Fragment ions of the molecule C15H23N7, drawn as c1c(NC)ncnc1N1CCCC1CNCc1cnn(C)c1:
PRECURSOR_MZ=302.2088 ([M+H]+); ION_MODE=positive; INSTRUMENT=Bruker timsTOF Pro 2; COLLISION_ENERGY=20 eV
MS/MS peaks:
95.061 83.4 "C5H7N2+"; 191.130 85.5 "C10H15N4+"; 206.140 8.4 "C10H16N5+"; 220.155 4.4 "C11H18N5+"; 285.182 8.1 "C15H21N6+"; 302.209 100.0 "C15H24N7+"
CCS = 172.7
